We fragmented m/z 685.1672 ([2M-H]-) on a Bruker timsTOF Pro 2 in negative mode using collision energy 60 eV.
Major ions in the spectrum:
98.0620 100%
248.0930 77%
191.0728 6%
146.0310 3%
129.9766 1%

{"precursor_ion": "C30H29F4N2O12-", "formula": "C15H15F2NO6", "rdbe": "8", "smiles": "FC(F)Oc1cc2c(cc1CN(C)C(=O)C1(C(=O)O)CC1)OCO2"}
